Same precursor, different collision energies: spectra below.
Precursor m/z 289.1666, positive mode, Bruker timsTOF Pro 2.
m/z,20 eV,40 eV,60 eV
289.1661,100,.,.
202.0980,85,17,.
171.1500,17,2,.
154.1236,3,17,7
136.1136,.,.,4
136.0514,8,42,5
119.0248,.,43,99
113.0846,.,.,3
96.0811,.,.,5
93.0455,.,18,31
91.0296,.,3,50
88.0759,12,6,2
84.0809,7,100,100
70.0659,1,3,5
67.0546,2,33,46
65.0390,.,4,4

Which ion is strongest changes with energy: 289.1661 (C15H21N4O2+) at the low end, 84.0809 (C5H10N+) at the high end.
Q: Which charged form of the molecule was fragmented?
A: [M+H]+
Q: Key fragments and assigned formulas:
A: 202.0980 C11H12N3O+; 171.1500 C9H19N2O+; 154.1236 C9H16NO+; 136.0514 C6H6N3O+; 119.0248 C6H3N2O+; 93.0455 C5H5N2+; 91.0296 C5H3N2+; 88.0759 C4H10NO+
Q: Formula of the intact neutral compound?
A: C15H20N4O2
Q: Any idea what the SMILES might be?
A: N#Cc1ccc(C(=O)NC2CCCC2N2CCC(O)C2)[nH]1
Q: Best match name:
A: 5-cyano-N-[(1R,2S)-2-(3-hydroxypyrrolidin-1-yl)cyclopentyl]-1H-pyrrole-2-carboxamide
